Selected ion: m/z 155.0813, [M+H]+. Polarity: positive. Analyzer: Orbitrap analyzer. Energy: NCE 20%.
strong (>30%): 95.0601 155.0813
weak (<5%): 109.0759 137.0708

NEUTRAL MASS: 154.0742
FORMULA: C7H10N2O2
FRAGMENTS: 137.0708 C7H9N2O+; 109.0759 C6H9N2+; 95.0601 C5H7N2+
GROUPS: carboxylic acid; pyrazole
NAME: 3-(1-methyl-1H-pyrazol-5-yl)propanoic acid
SMILES: Cn1nccc1CCC(=O)O
